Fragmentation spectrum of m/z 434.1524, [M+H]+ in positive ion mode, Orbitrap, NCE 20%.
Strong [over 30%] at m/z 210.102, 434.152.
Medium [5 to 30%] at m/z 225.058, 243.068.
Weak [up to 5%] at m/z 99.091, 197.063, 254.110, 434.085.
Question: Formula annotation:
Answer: C24H23N3O3S
Question: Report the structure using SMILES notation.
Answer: Cc1ccc(S(=O)(=O)CCCC(=O)Nc2ccccc2-c2nc3ccccc3[nH]2)cc1
